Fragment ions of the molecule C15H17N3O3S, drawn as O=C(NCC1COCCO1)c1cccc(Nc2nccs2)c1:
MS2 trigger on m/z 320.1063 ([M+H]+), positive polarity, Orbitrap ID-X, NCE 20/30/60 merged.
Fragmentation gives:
- m/z:131.0603 int:33
- m/z:134.0059 int:3
- m/z:148.0215 int:6
- m/z:174.0248 int:6
- m/z:175.0325 int:53
- m/z:193.0431 int:4
- m/z:203.0274 int:100
- m/z:320.1064 int:20
